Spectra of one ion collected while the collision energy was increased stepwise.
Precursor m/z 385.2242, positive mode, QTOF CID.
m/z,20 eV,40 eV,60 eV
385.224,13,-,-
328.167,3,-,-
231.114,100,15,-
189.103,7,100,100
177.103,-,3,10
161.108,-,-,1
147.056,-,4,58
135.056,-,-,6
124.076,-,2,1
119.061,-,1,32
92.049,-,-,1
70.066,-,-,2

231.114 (C13H15N2O2+) is most intense at low collision energy but is overtaken by 189.103 (C11H13N2O+) at high collision energy.
Question: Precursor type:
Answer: [M+H]+
Question: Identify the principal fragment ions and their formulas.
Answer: 231.114 C13H15N2O2+; 189.103 C11H13N2O+; 177.103 C10H13N2O+; 147.056 C8H7N2O+; 119.061 C7H7N2+
Question: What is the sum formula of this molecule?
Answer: C21H28N4O3
Question: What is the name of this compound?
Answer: N-cyclopropyl-1-[3-(2-oxo-3-propyl-2,3-dihydro-1H-1,3-benzodiazol-1-yl)propanoyl]pyrrolidine-2-carboxamide
Question: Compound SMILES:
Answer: CCCn1c(=O)n(CCC(=O)N2CCCC2C(=O)NC2CC2)c2ccccc21
